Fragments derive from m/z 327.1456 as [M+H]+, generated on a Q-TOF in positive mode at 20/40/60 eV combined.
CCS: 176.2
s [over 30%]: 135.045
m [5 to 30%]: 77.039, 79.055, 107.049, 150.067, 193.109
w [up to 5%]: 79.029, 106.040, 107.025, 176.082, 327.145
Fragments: 193.109 C9H13N4O+, 135.045 C8H7O2+, 77.039 C6H5+
Formula: C17H18N4O3
Groups: amide, phenol, benzene ring, piperazine
Smiles: Cc1ccc(C(=O)N2CCN(C(=O)c3cnccn3)CC2)c(O)c1
